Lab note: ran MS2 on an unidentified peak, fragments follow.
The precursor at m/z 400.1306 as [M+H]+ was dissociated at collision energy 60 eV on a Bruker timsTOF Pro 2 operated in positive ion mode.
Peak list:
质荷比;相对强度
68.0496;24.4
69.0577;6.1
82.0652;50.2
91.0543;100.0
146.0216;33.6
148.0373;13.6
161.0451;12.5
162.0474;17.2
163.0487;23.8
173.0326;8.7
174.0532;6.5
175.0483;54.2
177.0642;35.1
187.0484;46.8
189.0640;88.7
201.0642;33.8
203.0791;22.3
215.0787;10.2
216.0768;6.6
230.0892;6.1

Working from [M+H]+: M = 400.1306 - 1.0073 = 399.1233 Da.
Accurate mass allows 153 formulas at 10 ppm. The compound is C18H20F3N3O2S (+1.2 ppm, 9 rings plus double bonds).
Observed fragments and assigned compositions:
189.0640 C8H8F3N2+, loss of C10H13NO2S
187.0484 C8H6F3N2+, loss of C10H15NO2S
175.0483 C7H6F3N2+, loss of C11H15NO2S
91.0543 C7H7+, loss of C11H14F3N3O2S
82.0652 C5H8N+, loss of C13H13F3N2O2S
Fragment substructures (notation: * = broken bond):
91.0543 *c1ccc(C)cc1
What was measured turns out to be Cc1ccc(S(=O)(=O)N2CCCN(c3ccc(C(F)(F)F)cn3)CC2)cc1, i.e. C18H20F3N3O2S.
